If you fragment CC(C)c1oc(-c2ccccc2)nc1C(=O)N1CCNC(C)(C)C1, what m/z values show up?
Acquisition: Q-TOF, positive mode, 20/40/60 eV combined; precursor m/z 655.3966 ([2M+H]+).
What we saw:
strong (>30%): 257.129 [C15H17N2O2+] 328.203 [C19H26N3O2+]
weak (<5%): 214.086 [C13H12NO2+] 311.177 [C19H23N2O2+]
Ion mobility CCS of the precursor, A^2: 273.2
